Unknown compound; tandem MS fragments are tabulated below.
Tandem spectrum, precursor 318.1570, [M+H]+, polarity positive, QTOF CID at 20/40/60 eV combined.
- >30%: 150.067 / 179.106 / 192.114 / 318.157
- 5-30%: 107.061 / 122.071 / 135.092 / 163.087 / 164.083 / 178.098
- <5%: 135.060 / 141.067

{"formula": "C15H19N5O3", "smiles": "CCn1nc2c(cc1=O)CN(CC(=O)Nc1cc(C)on1)CC2"}
